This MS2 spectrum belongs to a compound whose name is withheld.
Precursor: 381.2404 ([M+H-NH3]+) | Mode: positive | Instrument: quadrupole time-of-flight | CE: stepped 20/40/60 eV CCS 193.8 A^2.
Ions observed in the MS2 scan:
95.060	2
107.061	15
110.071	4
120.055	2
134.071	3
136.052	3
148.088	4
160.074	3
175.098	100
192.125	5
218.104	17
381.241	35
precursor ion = C21H29N6O+
formula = C21H31N7O
groups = primary amine, urea, imidazole
smiles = Cn1ccnc1C(NC(=O)NCC1(N)C2CC3CC(C2)CC1C3)c1nccn1C
name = 1-[(2-aminoadamantan-2-yl)methyl]-3-[bis(1-methyl-1H-imidazol-2-yl)methyl]urea
